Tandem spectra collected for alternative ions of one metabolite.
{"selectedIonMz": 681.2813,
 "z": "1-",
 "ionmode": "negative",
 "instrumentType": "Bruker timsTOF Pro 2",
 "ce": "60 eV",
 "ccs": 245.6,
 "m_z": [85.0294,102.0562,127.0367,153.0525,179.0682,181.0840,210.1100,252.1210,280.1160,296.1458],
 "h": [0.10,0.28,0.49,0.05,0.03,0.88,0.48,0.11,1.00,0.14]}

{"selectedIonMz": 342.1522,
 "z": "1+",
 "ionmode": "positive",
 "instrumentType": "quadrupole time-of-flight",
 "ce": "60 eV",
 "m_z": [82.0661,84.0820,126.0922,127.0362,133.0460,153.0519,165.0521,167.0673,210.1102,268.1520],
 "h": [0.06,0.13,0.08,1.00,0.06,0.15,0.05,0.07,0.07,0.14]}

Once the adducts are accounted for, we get 341.1443 from 681.2813 as [2M-H]-; 341.1449 from 342.1522 as [M+H]+.
formula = C17H21F2NO4
fragments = from the [2M-H]- precursor, 280.1160 C15H16F2NO2-, 210.1100 C12H14F2N-, 181.0840 C11H11F2-, 127.0367 C7H5F2-, 102.0562 C4H8NO2-
smiles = COC(C)(C(=O)O)C(=O)N1CCC(Cc2ccc(F)c(F)c2)CC1
name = 3-{4-[(3,4-difluorophenyl)methyl]piperidin-1-yl}-2-methoxy-2-methyl-3-oxopropanoic acid
